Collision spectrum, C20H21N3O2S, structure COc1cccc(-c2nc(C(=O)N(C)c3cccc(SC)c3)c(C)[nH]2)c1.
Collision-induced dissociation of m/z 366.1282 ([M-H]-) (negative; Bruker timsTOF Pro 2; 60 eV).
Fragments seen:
Mass	RA	assignment
136.023	999	C7H6NS-
137.031	601	C7H7NS-
278.052	88
172.065	64	C10H8N2O-
123.999	60
152.054	58	C8H10NS-
118.030	51
144.070	26	C9H8N2-
247.088	21
CCS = 186.0
